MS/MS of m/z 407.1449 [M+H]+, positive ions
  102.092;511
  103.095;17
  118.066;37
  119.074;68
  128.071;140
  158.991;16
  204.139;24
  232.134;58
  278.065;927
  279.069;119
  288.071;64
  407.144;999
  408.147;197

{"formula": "C20H23FN2O4S", "fragments": "278.065 C14H13FNO2S+, 128.071 C6H10NO2+, 102.092 C5H12NO+", "smiles": "C1(C)CN(C(=O)C(Cc2ccccc2)NS(=O)(=O)c2ccccc2F)CCO1", "instrument": "Bruker timsTOF Pro 2", "collision_energy": "20 eV", "ccs": "187.8"}
